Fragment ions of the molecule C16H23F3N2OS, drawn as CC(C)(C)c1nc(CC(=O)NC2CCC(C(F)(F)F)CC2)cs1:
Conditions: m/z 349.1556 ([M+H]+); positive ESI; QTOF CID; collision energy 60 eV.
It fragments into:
# MZ|abundance|assignment
70.996|12|
91.055|5|
95.029|3|
98.006|100|C4H4NS+
109.045|16|
111.061|15|C7H8F+
112.022|8|
125.017|7|C5H5N2S+
131.067|5|C7H9F2+
151.033|6|
154.069|58|
166.056|8|C8H10N2S+
167.040|4|
181.081|9|
182.064|7|C9H12NOS+
Ion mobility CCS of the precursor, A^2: 184.7
